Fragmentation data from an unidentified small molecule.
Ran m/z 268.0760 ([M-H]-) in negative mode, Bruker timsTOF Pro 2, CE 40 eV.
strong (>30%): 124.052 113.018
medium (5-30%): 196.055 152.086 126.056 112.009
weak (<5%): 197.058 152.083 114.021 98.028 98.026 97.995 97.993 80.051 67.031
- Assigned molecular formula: C11H15N3O3S
- What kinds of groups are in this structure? carboxylic acid, amide, tertiary amine, pyrrolidine, thiazole
- In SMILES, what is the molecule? Cc1csc(NC(=O)CN2CCCC2C(=O)O)n1
- Compound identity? 1-{[(4-methyl-1,3-thiazol-2-yl)carbamoyl]methyl}pyrrolidine-2-carboxylic acid
